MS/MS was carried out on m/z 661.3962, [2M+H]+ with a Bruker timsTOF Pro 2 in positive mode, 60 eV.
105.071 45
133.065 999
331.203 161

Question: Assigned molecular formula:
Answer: C19H26N2O3
Question: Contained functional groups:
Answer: amide, benzene ring, piperidine
Question: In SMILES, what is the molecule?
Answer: C1(C2OCCC2C(N)=O)CCN(C(=O)c2ccccc2CC)CC1
